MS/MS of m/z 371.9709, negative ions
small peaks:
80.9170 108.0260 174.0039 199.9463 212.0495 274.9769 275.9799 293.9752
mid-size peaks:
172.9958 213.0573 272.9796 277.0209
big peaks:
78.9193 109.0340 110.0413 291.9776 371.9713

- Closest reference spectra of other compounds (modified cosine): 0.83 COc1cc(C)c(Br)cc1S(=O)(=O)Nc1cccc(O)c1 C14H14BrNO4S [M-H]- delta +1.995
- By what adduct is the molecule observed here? [M-H]-
- Neutral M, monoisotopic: 372.9784
- Deduce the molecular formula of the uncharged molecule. C14H13BrFNO3S
- Any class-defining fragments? 78.9193 = bromide
- What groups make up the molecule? methoxy; aniline nitrogen; sulfonamide; benzene ring; aryl fluoride; aryl bromide
- Structure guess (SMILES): COc1cc(C)c(Br)cc1S(=O)(=O)Nc1ccc(F)cc1
- Instrument: Bruker timsTOF Pro 2
- CE: 40 eV
- CCS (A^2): 170.7
